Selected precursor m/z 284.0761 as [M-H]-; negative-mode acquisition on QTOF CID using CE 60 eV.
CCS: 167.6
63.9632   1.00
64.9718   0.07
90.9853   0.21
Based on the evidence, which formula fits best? C13H16FNO3S. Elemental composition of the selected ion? C13H15FNO3S-. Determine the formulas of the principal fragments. 90.9853 C2H3O2S-, 64.9718 HO2S-, 63.9632 O2S-. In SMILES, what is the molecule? c1(CNC(=O)C2CCS(=O)(=O)C2)ccc(F)c(C)c1.
